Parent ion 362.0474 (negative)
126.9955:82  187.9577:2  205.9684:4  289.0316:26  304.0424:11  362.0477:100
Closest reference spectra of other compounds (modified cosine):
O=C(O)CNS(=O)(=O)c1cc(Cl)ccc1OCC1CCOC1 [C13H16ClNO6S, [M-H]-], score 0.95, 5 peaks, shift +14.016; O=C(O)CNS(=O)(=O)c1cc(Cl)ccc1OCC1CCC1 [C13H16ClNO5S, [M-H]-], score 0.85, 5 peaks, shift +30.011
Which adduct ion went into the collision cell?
[M-H]-
Write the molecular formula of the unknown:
C14H18ClNO6S
What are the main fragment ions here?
304.0424 C12H15ClNO4S-, 289.0316 C12H14ClO4S-, 205.9684 C6H5ClNO3S-, 126.9955 C6H4ClO-
Does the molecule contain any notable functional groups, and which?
carboxylic acid; sulfonamide; benzene ring; aryl chloride
Which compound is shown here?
2-{5-chloro-2-[(oxan-2-yl)methoxy]benzenesulfonamido}acetic acid
2D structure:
O=C(O)CNS(=O)(=O)c1cc(Cl)ccc1OCC1CCCCO1
Which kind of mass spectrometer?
Bruker timsTOF Pro 2
CE:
20/40/60 eV combined
CCS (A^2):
179.6
